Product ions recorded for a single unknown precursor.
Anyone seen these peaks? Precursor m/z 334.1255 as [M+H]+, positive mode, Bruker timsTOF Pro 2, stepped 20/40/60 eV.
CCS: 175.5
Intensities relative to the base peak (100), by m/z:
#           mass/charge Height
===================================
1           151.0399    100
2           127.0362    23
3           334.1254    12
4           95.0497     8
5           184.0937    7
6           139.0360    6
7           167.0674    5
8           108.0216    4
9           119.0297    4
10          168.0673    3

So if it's [M+H]+, the molecule itself is 334.1255 - 1.0073 = 333.1182 Da.
formula_candidates=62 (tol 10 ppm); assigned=C18H17F2NO3; error=+1.7 ppm; rdbe=10
The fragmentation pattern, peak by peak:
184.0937 C10H12F2N+, loss of C8H6O3
168.0673 C8H10NO3+, loss of C10H8F2
167.0674 C10H9F2+, loss of C8H9NO3
151.0399 C8H7O3+, loss of C10H11F2N
139.0360 C8H5F2+, loss of C10H13NO3
127.0362 C7H5F2+, loss of C11H13NO3
Pieces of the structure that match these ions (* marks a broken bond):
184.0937 *NCC1(c2ccc(F)cc2F)CC1
168.0673 *NC(=O)c1ccc(OC)cc1O
167.0674 *CC1(c2ccc(F)cc2F)CC1
151.0399 *C(=O)c1ccc(OC)cc1O
Candidate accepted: COc1ccc(C(=O)NCC2(c3ccc(F)cc3F)CC2)c(O)c1, C18H17F2NO3.
